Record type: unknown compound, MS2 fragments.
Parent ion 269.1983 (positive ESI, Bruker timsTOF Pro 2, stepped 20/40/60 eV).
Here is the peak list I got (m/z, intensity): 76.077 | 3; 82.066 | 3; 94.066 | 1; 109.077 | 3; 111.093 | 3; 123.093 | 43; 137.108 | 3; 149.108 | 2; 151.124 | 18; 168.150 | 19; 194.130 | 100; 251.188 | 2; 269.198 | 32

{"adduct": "[M+H]+", "neutral_mass": "268.1899", "fragments": "194.130 C10H16N3O+, 168.150 C9H18N3+, 123.093 C7H11N2+", "formula": "C13H24N4O2", "groups": "alcohol; urea; pyrazole", "name": "3-[(2R)-2-hydroxypropyl]-1-[3-(1,3,5-trimethyl-1H-pyrazol-4-yl)propyl]urea", "smiles": "Cc1c(CCCNC(=O)NCC(C)O)c(C)nn1C"}
